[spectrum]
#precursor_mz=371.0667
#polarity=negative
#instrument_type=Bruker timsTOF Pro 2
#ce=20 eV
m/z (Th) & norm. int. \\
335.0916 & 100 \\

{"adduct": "[M+Cl]-", "neutral_mass": "336.0989", "formula": "C15H17ClN4O3", "precursor_ion": "C15H17Cl2N4O3-", "fragments": "335.0916 C15H16ClN4O3-", "smiles": "COc1ccc(C(=O)NCC2CCOC2c2ncn[nH]2)cc1Cl"}
